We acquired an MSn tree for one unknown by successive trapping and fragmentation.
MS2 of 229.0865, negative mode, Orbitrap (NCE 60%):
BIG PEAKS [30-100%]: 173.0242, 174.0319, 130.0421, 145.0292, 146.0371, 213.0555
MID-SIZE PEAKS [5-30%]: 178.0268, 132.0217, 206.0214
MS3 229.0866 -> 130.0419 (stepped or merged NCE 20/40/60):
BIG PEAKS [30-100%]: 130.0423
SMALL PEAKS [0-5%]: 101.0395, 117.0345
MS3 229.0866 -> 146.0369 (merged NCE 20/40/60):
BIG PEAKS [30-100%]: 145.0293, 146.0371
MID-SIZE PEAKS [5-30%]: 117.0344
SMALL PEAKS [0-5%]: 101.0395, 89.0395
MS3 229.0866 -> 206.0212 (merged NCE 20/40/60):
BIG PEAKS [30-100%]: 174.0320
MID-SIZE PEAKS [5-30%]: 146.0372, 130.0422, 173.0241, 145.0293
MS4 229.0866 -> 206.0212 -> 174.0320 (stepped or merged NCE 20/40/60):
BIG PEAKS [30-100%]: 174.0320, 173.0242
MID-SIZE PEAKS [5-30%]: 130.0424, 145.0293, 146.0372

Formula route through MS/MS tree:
C14H13O3- -(C5H7O2)-> C9H6O-
C14H13O3- -(C5H7O)-> C9H6O2-
1. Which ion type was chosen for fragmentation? [M-H]-
2. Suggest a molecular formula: C14H14O3
3. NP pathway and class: Shikimates and Phenylpropanoids; Coumarins
4. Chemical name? Demethylsuberosin
5. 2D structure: CC(C)=CCc1cc2ccc(=O)oc2cc1O
